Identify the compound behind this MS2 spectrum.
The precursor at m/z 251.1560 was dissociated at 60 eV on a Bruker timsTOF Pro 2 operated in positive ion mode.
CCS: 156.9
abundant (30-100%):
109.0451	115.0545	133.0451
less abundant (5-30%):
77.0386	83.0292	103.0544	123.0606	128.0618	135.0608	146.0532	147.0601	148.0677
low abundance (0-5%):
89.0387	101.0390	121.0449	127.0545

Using [M+H]+, the arithmetic 251.1560 - 1.0073 gives 250.1487 Da for M.
Got 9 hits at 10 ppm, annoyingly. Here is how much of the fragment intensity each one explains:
C14H19FN2O +2.3 ppm, 98%
C14H22N2S -6.6 ppm, 24%
C17H18N2 +6.9 ppm, 25%
C7H16F2N8 +8.5 ppm, 64%
best_formula=C14H19FN2O ppm_error=+2.3 rdbe=6
Diagnostic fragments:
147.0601 C10H8F+, loss of C4H12N2O
135.0608 C9H8F+, loss of C5H12N2O
133.0451 C9H6F+, loss of C5H14N2O
123.0606 C8H8F+, loss of C6H12N2O
115.0545 C9H7+, loss of C5H13FN2O
109.0451 C7H6F+, loss of C7H14N2O; fluorobenzyl
103.0544 C8H7+, loss of C6H13FN2O
Likely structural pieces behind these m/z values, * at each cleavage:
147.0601 *C(C)CC(*)c1ccccc1F
123.0606 *CC(*)c1ccccc1F
109.0451 *C(*)c1ccccc1F
The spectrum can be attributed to 3-amino-1-[2-(2-fluorophenyl)-4-methylpyrrolidin-1-yl]propan-1-one, C14H19FN2O, CC1CC(c2ccccc2F)N(C(=O)CCN)C1.
